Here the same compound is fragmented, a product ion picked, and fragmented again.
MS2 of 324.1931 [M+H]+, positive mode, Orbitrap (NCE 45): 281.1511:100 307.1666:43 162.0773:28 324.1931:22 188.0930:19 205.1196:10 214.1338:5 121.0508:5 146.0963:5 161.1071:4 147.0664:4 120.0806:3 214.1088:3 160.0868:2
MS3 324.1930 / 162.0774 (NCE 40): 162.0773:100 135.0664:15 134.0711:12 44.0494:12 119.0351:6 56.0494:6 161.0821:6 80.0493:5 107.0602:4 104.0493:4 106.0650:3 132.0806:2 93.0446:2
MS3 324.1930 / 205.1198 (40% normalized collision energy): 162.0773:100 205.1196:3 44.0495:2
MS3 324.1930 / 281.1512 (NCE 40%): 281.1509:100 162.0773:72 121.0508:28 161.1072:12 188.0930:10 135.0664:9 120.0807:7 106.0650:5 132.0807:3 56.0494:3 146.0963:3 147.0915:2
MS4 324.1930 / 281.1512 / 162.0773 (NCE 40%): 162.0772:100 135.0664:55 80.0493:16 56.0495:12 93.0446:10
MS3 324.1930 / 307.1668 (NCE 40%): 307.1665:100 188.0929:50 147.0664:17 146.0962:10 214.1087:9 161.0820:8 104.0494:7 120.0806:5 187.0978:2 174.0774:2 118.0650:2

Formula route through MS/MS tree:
C17H22N7+, minus C10H14N2 gives C7H8N5+
C17H22N7+, minus C8H9N gives C9H13N6+
C17H22N7+, minus C2H5N gives C15H17N6+, minus C8H9N gives C7H8N5+
C17H22N7+, minus H3N gives C17H19N6+
Top-ranked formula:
C17H21N7
Canonical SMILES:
NCCn1ncc2c(N3CCN(c4ccccc4)CC3)ncnc21
